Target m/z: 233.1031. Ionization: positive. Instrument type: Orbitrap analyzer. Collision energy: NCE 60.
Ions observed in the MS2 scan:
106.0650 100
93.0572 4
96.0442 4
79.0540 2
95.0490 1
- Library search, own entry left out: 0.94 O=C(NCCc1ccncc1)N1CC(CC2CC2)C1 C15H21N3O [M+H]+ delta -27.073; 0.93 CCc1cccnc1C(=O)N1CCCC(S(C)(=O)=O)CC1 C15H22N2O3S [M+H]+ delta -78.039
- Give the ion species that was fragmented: [M+H]+
- Which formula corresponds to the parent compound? C11H12N4O2
- What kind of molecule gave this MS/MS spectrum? Imidazoles
- Proposed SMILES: Cc1ncc([N+](=O)[O-])n1CCc1ccncc1
- What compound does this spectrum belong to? Panidazole
